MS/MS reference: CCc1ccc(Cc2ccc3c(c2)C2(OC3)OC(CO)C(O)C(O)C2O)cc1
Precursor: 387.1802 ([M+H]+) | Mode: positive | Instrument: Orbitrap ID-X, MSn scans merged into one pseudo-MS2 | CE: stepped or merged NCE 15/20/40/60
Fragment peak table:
s [above 30% of base peak]: 91.0540 [C7H7+], 119.0853 [C9H11+], 267.1372 [C18H19O2+]. m [5-30%]: 65.0384, 78.0463 [C6H6+], 103.0540 [C8H7+], 104.0618 [C8H8+], 105.0696 [C8H9+], 117.0696 [C9H9+], 133.0645 [C9H9O+], 239.1425 [C17H19O+], 351.1584 [C22H23O4+].
